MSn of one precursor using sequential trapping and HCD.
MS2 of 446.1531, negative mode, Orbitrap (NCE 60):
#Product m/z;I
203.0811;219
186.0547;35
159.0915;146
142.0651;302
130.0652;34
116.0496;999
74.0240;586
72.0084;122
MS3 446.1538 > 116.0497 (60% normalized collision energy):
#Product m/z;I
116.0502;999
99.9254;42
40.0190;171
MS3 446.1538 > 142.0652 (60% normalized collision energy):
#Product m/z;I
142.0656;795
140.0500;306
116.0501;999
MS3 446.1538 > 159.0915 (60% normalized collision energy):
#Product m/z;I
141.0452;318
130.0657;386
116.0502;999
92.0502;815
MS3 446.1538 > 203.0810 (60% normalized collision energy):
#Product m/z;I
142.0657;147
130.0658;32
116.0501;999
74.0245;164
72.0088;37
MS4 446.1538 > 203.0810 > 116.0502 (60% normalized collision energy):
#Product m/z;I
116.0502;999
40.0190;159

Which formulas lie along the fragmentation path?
C25H24N3O3S- -(C17H18N2O3S)-> C8H6N-
C25H24N3O3S- -(C15H13NO3S)-> C10H11N2-
C25H24N3O3S- -(C14H13NOS)-> C11H11N2O2- -(C3H5NO2)-> C8H6N-
adduct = [M-H]-
formula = C25H25N3O3S
class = Carboxylic acids and derivatives
smiles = CC(C)c1ccc(-c2nc(CC(=O)NC(Cc3c[nH]c4ccccc34)C(=O)O)cs2)cc1
